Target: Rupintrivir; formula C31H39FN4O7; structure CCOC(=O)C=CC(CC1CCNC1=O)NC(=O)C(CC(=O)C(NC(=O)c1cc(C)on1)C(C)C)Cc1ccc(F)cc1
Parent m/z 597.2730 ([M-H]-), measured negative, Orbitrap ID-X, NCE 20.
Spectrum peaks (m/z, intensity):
Strong | 82.0297
Medium | 181.0982, 514.2346
Weak | 288.1034
